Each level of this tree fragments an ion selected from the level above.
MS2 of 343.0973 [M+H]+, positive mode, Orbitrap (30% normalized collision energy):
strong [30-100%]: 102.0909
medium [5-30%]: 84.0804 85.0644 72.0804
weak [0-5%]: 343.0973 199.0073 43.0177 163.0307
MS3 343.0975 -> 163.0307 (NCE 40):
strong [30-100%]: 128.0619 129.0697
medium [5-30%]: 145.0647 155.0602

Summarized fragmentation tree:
C16H21Cl2N2O2+ -(C6H13ClN2O2)-> C10H8Cl+
FORMULA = C16H20Cl2N2O2
SMILES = CC1OCCC1NC(=O)NC1CC(c2ccc(Cl)c(Cl)c2)C1
